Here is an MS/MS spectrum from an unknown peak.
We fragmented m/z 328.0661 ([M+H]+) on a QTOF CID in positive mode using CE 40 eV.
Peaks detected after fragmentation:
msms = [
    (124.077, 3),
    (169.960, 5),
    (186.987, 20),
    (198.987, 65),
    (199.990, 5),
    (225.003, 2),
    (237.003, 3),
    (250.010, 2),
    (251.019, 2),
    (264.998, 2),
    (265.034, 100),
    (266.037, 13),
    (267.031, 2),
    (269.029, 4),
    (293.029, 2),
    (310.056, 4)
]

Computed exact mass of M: 327.0582. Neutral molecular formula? C13H18BrN3O2. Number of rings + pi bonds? 6. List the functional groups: amide, alcohol, aniline nitrogen, pyridine, piperidine, aryl bromide. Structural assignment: Cc1ccnc(N2CCCC(O)(CC(N)=O)C2)c1Br.
